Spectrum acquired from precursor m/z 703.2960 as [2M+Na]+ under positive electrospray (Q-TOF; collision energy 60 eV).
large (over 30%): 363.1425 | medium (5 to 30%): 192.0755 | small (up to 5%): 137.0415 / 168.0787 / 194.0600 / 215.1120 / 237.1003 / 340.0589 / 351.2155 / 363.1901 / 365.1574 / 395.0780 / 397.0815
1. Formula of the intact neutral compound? C18H20N4O3
2. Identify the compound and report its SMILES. Cc1cc(C)c2cc(C(=O)N3CCOC(c4nnc(C)o4)C3)[nH]c2c1
